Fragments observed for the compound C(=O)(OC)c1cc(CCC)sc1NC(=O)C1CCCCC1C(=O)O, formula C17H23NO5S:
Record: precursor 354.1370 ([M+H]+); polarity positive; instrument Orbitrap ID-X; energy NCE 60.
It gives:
- > 30 %: 168.0480 [C8H10NOS+],81.0699 [C6H9+]
- 5–30 %: 79.0542 [C6H7+],98.0059
- ≤ 5 %: 140.0530 [C7H10NS+],112.0217 [C5H6NS+],107.0730 [C7H9N+],113.0420 [C6H9S+],109.0649 [C7H9O+],194.0273 [C9H8NO2S+]
